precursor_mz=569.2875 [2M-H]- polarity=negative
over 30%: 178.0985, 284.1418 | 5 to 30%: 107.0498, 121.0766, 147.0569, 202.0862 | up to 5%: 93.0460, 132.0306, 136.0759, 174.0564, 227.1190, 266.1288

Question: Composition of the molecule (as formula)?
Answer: C16H19N3O2
Question: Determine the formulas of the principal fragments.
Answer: 284.1418 C16H18N3O2-; 202.0862 C12H12NO2-; 178.0985 C9H12N3O-
Question: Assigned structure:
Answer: CN(Cc1cccc(O)c1)C(=O)C1CCc2cncn2C1
Question: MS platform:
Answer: Bruker timsTOF Pro 2
Question: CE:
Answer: 60 eV
Question: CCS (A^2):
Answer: 226.8
